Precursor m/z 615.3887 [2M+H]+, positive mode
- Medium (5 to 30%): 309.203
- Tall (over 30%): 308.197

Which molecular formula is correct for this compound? C16H25N3O3. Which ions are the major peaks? 308.197 C16H26N3O3+. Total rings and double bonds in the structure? 6. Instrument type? Bruker timsTOF Pro 2. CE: 20 eV. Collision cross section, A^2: 254.8.
